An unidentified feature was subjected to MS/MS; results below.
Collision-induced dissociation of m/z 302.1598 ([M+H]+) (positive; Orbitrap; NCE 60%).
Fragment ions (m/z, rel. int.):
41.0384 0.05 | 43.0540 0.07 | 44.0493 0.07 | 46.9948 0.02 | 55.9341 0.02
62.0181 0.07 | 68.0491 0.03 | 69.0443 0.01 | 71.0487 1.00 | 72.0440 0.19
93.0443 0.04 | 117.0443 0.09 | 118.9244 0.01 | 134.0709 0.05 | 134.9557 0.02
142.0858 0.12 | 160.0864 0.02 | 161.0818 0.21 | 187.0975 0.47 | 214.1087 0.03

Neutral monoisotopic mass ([M+H]+): 302.1598 - 1.0073 = 301.1525 Da
Only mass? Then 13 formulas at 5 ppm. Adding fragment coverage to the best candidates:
C14H23NO6 0.0 ppm, 59%
C12H25F2NO3S +0.7 ppm, 56%
C15H27NOS2 -2.9 ppm, 57%
C15H24FNO2S +4.5 ppm, 62%
C15H19N5O2 -4.5 ppm, 93%
The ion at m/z 187.0975 discriminates the candidates: C15H19N5O2 gives C10H11N4+, while C15H24FNO2S offers no subformula.
best_formula=C15H19N5O2 ppm_error=-4.5 rdbe=9
Which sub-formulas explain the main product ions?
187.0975 C10H11N4+, loss of C5H9NO2
161.0818 C8H9N4+, loss of C7H11NO2
142.0858 C7H12NO2+, loss of C8H8N4
72.0440 C3H6NO+, loss of C12H14N4O
71.0487 C4H7O+, loss of C11H13N5O
Structural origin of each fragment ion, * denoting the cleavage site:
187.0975 *CCNc1cc(-n2cccc2)ncn1
161.0818 *Nc1cc(-n2cccc2)ncn1
142.0858 *CCNC(=O)C1CCCO1
72.0440 *CCNC(*)=O
With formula C15H19N5O2, the structure that explains the spectrum is O=C(NCCNc1cc(-n2cccc2)ncn1)C1CCCO1.
Can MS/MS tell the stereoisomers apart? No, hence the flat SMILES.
